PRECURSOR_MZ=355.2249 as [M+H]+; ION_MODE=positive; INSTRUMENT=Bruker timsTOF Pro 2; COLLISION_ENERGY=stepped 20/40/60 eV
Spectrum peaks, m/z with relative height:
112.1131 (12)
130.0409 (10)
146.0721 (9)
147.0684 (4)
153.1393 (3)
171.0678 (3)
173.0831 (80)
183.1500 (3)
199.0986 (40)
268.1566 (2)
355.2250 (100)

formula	C19H26N6O
groups	lactam, tertiary amine, aniline nitrogen, pyridine, piperazine
smiles	CC(C)N1CCCC(N2CCN(c3ccc4nccnc4n3)CC2)C1=O
name	1-(propan-2-yl)-3-(4-{pyrido[2,3-b]pyrazin-6-yl}piperazin-1-yl)piperidin-2-one
